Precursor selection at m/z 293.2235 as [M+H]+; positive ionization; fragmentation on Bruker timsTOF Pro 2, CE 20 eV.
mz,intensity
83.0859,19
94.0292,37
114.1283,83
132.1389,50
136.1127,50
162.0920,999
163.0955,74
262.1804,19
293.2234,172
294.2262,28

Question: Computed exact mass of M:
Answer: 292.2151
Question: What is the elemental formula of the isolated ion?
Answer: C17H29N2O2+
Question: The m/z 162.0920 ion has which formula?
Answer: C10H12NO+
Question: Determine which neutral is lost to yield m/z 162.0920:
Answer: C7H17NO
Question: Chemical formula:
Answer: C17H28N2O2
Question: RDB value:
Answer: 5
Question: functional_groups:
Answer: amide, alcohol
Question: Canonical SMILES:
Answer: CC(C)CC(CO)N(C)C(=O)c1cccn1C1CCCC1
